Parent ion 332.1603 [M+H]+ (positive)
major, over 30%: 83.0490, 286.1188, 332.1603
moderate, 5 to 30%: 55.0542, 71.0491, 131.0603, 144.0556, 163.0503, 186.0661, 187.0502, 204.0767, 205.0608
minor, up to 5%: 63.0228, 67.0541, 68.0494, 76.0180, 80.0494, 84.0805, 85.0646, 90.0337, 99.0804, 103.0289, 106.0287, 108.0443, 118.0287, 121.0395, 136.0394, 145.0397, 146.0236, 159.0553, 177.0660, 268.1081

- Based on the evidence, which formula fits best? C17H21N3O4
- What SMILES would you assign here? CCOC1COCCC1NC(=O)c1cccn2c(=O)cc(C)nc12
- Instrument: Orbitrap ID-X, MSn scans merged into one pseudo-MS2
- CE: NCE 20/30/40/60 merged
